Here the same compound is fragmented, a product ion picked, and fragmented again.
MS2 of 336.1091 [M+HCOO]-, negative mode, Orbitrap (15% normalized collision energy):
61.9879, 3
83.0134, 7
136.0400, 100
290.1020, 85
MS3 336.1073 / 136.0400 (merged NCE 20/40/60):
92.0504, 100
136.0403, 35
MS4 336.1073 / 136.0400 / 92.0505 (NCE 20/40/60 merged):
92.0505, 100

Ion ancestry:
C16H18NO7-, minus C9H12O5 gives C7H6NO2-, minus CO2 gives C6H6N-
Question: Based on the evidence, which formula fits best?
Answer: C15H17NO5
Question: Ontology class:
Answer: Benzoic acids and derivatives
Question: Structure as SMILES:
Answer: CC=CC(O)C1OC(=O)CC1Nc1ccc(C(=O)O)cc1
